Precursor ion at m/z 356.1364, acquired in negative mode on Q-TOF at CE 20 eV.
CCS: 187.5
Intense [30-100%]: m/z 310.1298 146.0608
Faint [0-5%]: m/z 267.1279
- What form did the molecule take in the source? [M+HCOO]-
- Monoisotopic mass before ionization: 311.1382
- Candidate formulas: C16H17N5O2 (-0.1 ppm), C12H22FNO7 (+0.5 ppm), C13H18FN5O3 (-3.8 ppm); 26 CHNOPSFCl formulas within 10 ppm
- Predicted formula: C16H17N5O2
- Which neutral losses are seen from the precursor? CH2O2 (formic acid from the adduct) to 310.1298
- Double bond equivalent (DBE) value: 11
- Suggested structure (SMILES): O=C(NCc1cc2ccccc2o1)NCc1nnc2n1CCC2
